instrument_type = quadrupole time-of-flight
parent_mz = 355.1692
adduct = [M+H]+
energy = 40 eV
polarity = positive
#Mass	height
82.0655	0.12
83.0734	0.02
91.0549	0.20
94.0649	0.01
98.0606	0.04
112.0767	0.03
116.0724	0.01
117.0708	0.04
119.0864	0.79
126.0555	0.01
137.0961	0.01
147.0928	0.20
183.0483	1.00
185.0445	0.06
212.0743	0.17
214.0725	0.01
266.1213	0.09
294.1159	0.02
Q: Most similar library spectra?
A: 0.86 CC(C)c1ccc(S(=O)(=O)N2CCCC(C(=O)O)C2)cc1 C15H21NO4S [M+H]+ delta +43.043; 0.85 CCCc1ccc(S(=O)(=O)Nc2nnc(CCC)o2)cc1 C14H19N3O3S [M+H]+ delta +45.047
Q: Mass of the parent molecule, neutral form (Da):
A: 354.1613
Q: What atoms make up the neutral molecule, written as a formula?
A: C17H26N2O4S
Q: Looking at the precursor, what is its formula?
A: C17H27N2O4S+
Q: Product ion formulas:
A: 183.0483 C9H11O2S+; 119.0864 C9H11+; 91.0549 C7H7+
Q: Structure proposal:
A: CC(C)c1ccc(S(=O)(=O)N2CCC(C(=O)NCCO)CC2)cc1
Q: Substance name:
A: N-(2-hydroxyethyl)-1-[4-(propan-2-yl)benzenesulfonyl]piperidine-4-carboxamide
